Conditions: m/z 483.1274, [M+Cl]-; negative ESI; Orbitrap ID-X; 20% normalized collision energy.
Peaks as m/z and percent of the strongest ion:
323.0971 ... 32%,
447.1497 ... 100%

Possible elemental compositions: C19H28O12 (-0.2 ppm), C17H28ClF3N2O6 (-1.8 ppm), C23H26ClFN2O4 (+3.3 ppm), C18H31F3O5S2 (+3.3 ppm); 121 CHNOPSFCl formulas within 5 ppm. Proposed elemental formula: C19H28O12. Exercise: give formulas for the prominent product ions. 447.1497 C19H27O12-; 323.0971 C12H19O10-. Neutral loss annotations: ClH (hydrogen chloride) to 447.1497. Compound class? Organic oxygen compounds / Organooxygen compounds. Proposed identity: Orcinol gentiobioside. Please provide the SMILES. Cc1cc(O)cc(OC2OC(COC3OC(CO)C(O)C(O)C3O)C(O)C(O)C2O)c1. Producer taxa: Curculigo orchioides, Curculigo breviscapa.
